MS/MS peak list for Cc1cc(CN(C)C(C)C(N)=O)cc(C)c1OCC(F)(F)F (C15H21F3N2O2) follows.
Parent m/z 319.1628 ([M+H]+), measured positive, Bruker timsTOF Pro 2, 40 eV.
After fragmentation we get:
high (above 30% of base peak): [217.0839]
mid (5-30%): [91.0544, 106.0777, 134.0727]
low (below 5%): [105.0696]
CCS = 174.6
